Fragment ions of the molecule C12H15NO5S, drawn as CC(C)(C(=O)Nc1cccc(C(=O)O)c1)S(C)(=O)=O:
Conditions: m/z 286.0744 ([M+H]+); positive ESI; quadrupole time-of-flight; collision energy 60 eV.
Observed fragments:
188.0718 | 26 "C11H10NO2+";
178.0869 | 72 "C10H12NO2+";
174.0546 | 17 "C10H8NO2+";
163.0647 | 13;
132.0813 | 75 "C9H10N+";
128.0504 | 31;
121.0297 | 21 "C7H5O2+";
120.0453 | 14 "C7H6NO+";
119.0738 | 13;
118.0653 | 100;
117.0706 | 22;
117.0584 | 74;
115.0545 | 43;
106.0662 | 16 "C7H8N+";
94.0664 | 25 "C6H8N+";
92.0502 | 87 "C6H6N+";
91.0548 | 40;
90.0470 | 17;
89.0387 | 14 "C7H5+";
77.0393 | 35 "C6H5+"
CCS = 165.3
